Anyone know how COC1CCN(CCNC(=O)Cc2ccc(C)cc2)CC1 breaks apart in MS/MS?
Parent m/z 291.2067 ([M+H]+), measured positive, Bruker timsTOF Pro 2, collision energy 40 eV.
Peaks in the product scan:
strong (>30%): 176.1080 [C11H14NO+] 105.0703 [C8H9+]
medium (5-30%): 142.1230 [C8H16NO+]
weak (<5%): 84.0811 [C5H10N+] 132.0816 [C9H10N+] 79.0545 [C6H7+]
Collision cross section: 175.0
